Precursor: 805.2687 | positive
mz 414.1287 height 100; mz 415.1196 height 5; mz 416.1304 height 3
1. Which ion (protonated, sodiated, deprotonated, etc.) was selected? [2M+Na]+
2. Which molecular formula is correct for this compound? C19H25N3O2S2
3. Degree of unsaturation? 9
4. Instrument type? Bruker timsTOF Pro 2
5. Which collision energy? 20/40/60 eV combined
6. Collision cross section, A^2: 273.3
